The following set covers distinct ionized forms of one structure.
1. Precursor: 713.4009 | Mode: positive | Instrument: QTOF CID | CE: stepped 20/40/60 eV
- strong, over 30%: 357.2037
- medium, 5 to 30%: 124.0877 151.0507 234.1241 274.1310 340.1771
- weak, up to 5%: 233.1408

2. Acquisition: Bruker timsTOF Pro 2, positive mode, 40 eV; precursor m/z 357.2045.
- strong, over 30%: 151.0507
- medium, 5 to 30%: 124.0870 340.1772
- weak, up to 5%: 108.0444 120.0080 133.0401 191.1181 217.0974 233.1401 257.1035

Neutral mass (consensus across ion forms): 356.1968 from 713.4009 as [2M+H]+, 356.1972 from 357.2045 as [M+H]+
{"formula": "C18H24N6O2", "fragments": "from the [M+H]+ precursor, 340.1772 C18H22N5O2+; 151.0507 C7H7N2O2+; 124.0870 C6H10N3+", "smiles": "Cn1cc(C(N)=O)cc1C(=O)N1CCCCC1c1nnc2n1CCCC2"}
